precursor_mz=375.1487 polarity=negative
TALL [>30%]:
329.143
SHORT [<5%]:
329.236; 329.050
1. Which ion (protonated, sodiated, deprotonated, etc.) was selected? [M+HCOO]-
2. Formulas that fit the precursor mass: C14H20F2N4O3 (+0.5 ppm), C16H24ClFN2O2 (-1.6 ppm), C17H19FN4O2 (+3.9 ppm), C13H24F2O7 (+4.5 ppm); 24 CHNOPSFCl formulas within 5 ppm
3. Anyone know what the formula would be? C14H20F2N4O3
4. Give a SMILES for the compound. Cn1ncc(NC(=O)N2CCOC(C3CCCO3)C2)c1C(F)F
5. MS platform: Orbitrap ID-X
6. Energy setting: 15% (normalized)
